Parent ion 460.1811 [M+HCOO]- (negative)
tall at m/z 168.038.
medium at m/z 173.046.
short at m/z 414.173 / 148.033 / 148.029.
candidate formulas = C21H23F2N5O2 (+2.2 ppm), C15H26ClN9O3 (-4.4 ppm), C20H33NO4S2 (-5.3 ppm), C20H31ClFN3OS (-7.6 ppm), C16H34NO7PS (+8.5 ppm); 104 CHNOPSFCl formulas within 10 ppm
formula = C21H23F2N5O2
fragments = 414.173 C21H22F2N5O2-; 173.046 C8H5N4O-; 168.038 C7H4F2N3-
neutral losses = CH2O2 (formic acid from the adduct) to 414.173
rdbe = 12
smiles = n12cc(C(=O)NCC(c3cccc(OC)c3)N3CCCC3)ccc1nnc2C(F)F
instrument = Bruker timsTOF Pro 2
collision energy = 40 eV
ccs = 204.9
